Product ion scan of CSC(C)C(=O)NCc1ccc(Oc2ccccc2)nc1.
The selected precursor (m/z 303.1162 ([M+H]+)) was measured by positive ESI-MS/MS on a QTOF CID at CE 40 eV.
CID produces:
**> 30 %** 199.0874 [C12H11N2O+]
**5–30 %** 156.0818 [C11H10N+] 184.0767 [C12H10NO+] 198.0924
**≤ 5 %** 108.0455 [C6H6NO+] 123.0563 [C6H7N2O+] 227.1188 [C14H15N2O+] 255.1136 [C15H15N2O2+]
